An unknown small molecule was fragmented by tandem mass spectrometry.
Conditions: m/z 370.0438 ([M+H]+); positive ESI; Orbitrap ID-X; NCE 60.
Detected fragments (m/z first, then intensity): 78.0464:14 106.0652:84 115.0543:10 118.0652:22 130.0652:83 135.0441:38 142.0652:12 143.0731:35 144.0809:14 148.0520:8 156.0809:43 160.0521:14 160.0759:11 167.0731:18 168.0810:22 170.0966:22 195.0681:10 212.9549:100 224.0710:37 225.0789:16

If [M+H]+ is correct, the neutral compound is 370.0438 - 1.0073 = 369.0365 Da.
The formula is C19H16BrNO2 (+0.2 ppm, RDBE 12).
Sub-formulas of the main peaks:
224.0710 C14H10NO2+, loss of C5H7Br
212.9549 C8H6BrO2+, loss of C11H11N
156.0809 C11H10N+, loss of C8H7BrO2
143.0731 C10H9N+, loss of C9H8BrO2
135.0441 C8H7O2+, loss of C11H10BrN
130.0652 C9H8N+, loss of C10H9BrO2
106.0652 C7H8N+, loss of C12H9BrO2
Suggested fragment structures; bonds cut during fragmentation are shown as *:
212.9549 *C(*)c1cc2c(cc1Br)OCO2
156.0809 *Nc1ccccc1C1C=CCC1*
Compound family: Hydroquinolines
Identified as Brc1cc2c(cc1C1Nc3ccccc3C3C=CCC31)OCO2 (molecular formula C19H16BrNO2).
